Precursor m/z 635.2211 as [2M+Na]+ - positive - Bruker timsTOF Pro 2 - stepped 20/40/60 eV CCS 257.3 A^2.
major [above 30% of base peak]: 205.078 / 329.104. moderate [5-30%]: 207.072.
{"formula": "C14H18N4O2S", "smiles": "Cc1nc2c(s1)CCCC2CNC(=O)Nc1nocc1C"}
